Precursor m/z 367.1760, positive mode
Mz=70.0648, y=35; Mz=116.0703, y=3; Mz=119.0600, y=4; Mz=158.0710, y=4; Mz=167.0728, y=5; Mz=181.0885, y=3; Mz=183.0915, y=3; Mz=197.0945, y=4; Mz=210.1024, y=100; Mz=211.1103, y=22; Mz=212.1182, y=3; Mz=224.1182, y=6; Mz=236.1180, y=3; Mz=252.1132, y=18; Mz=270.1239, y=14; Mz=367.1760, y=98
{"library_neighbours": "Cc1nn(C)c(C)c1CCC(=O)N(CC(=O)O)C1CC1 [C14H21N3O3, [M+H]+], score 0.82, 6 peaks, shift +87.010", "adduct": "[M+H]+", "formula": "C20H22N4O3", "groups": "carboxylic acid; amide; benzene ring; pyrrolidine; pyrazole; pyrimidine", "smiles": "Cc1nc2c3ccccc3nn2c(C)c1CCC(=O)N1CCCC1C(=O)O", "instrument": "Orbitrap ID-X", "collision_energy": "merged NCE 15/20/60"}
